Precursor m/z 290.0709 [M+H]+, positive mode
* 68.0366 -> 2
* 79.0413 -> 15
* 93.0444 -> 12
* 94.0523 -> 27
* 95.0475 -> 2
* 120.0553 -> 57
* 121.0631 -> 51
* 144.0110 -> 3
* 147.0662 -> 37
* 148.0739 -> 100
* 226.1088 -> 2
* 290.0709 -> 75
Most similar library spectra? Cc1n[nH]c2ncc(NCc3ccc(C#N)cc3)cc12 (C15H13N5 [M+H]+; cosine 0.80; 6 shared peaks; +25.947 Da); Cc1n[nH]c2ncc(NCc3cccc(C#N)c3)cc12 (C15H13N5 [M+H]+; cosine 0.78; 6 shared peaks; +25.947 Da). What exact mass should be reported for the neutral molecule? 289.0633. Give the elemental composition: C12H11N5O2S. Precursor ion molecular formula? C12H12N5O2S+. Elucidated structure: Cc1cnn2cc(NS(=O)(=O)c3cccnc3)cnc12. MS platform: Orbitrap ID-X. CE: stepped or merged NCE 20/30/60.
